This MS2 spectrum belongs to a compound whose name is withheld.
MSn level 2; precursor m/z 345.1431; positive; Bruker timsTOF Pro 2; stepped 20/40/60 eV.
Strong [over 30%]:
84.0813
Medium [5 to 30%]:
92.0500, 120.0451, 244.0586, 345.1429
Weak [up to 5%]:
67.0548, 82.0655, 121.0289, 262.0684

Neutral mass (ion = [M+H]+): 345.1431 - 1.0073 = 344.1358 Da.
Candidates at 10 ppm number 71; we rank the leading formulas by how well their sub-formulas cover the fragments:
C12H21N6O4P -1.1 ppm, 100%
C16H19F3N2O3 +3.0 ppm, 100%
C14H16N8O3 +3.7 ppm, 100%
C18H20N2O5 -4.1 ppm, 100%
Coverage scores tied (C16H19F3N2O3, C14H16N8O3); formula set to C16H19F3N2O3 (+3.0 ppm, RDBE 7).
The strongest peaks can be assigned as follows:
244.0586 C11H9F3NO2+, loss of C5H11NO
92.0500 C6H6N+, loss of C10H14F3NO3
84.0813 C5H10N+, loss of C11H10F3NO3; tetrahydropyridinium (piperidine type)
Structural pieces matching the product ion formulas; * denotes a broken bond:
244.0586 *C(=O)c1ccc(NC(=O)CCC(F)(F)F)cc1
92.0500 *Nc1ccc(*)cc1
84.0813 *C1CCNCC1
Record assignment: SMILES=O=C(CCC(F)(F)F)Nc1ccc(C(=O)OC2CCNCC2)cc1; formula=C16H19F3N2O3
